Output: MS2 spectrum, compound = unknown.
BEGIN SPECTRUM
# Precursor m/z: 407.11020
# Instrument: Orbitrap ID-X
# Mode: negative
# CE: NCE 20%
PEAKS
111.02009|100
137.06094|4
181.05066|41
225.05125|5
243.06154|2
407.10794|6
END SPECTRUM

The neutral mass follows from [M-H]- as 407.11020 + 1.0073 = 408.1175 Da.
For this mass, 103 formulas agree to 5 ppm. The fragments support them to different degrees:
C15H20F3N4O4P +0.1 ppm, 100%
C18H20N2O9 +1.5 ppm, 99%
C19H16N6O5 -1.8 ppm, 100%
Fragment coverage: C18H20N2O9 equals C19H16N6O5. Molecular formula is C18H20N2O9 (+1.5 ppm, RDBE 10).
Fragment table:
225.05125 C9H9N2O5-, loss of C9H10O4
181.05066 C9H9O4-, loss of C9H10N2O5
137.06094 C8H9O2-, loss of C10H10N2O7
111.02009 C4H3N2O2-, loss of C14H16O7
For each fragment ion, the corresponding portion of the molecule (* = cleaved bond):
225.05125 *C1C(CO)OC(n2ccc(=O)[nH]c2=O)C1O
181.05066 *OC(=O)c1c(C)cc(O)cc1OC
137.06094 *c1c(C)cc(O)cc1OC
111.02009 *n1ccc(=O)[nH]c1=O
Metabolite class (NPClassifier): Carbohydrates > Nucleosides
Top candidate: Kipukasin I, C18H20N2O9, SMILES COc1cc(O)cc(C)c1C(=O)OC1C(CO)OC(n2ccc(=O)[nH]c2=O)C1O
